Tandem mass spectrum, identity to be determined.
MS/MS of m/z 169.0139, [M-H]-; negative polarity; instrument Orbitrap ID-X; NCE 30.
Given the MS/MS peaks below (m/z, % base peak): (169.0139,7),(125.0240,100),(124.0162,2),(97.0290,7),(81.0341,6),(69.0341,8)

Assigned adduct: [M-H]-. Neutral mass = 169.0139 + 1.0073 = 170.0212 Da.
2 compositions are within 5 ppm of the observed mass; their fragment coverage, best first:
C5H8F2O2S -0.8 ppm, 100%
C7H6O5 -2.0 ppm, 100%
Parsimony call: C7H6O5 (-2.0 ppm, RDBE 5) beats C5H8F2O2S, which covers the fragments equally but needs more heteroatom kinds.
Taking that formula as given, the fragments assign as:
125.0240 C6H5O3-, loss of carbon dioxide (CO2)
97.0290 C5H5O2-, loss of C2O3
81.0341 C5H5O-, loss of C2O4
Identity: Gallic acid, C7H6O5, structure O=C(O)c1cc(O)c(O)c(O)c1.
How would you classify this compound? Benzene and substituted derivatives / Benzoic acids and derivatives
